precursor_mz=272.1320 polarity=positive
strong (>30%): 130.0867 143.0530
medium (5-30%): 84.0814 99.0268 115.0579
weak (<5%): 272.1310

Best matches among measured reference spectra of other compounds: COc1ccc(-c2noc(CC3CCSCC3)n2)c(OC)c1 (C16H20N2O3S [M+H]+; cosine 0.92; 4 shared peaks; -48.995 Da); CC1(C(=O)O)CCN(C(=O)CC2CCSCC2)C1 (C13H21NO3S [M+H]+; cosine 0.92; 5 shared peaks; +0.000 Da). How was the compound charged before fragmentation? [M+H]+. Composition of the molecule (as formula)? C13H21NO3S. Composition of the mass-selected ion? C13H22NO3S+. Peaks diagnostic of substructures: 84.0814 = tetrahydropyridinium (piperidine type). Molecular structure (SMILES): O=C(O)C1CCCCN1C(=O)CC1CCSCC1. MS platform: Bruker timsTOF Pro 2. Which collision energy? 20 eV. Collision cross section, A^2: 161.2.
